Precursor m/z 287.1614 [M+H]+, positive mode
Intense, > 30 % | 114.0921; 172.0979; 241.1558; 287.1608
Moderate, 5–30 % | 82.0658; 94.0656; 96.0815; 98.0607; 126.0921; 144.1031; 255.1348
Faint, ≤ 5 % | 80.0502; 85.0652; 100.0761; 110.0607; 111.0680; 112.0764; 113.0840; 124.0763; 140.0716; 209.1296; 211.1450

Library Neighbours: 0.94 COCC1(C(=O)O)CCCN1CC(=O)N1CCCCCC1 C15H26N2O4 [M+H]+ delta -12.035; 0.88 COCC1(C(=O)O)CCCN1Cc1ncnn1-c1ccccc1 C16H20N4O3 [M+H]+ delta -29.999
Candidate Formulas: C14H26N2S2 (+1.3 ppm), C13H22N2O5 (+4.4 ppm), C8H23ClN6O3 (+7.4 ppm); 18 CHNOPSFCl formulas within 10 ppm
Formula: C13H22N2O5
Fragments: 241.1558 C12H21N2O3+, 172.0979 C8H14NO3+, 114.0921 C6H12NO+
Smiles: COCC1(C(=O)O)CCCN1CC(=O)N1CCOCC1
Name: 2-(methoxymethyl)-1-[2-(morpholin-4-yl)-2-oxoethyl]pyrrolidine-2-carboxylic acid
Instrument: Bruker timsTOF Pro 2
Collision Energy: stepped 20/40/60 eV
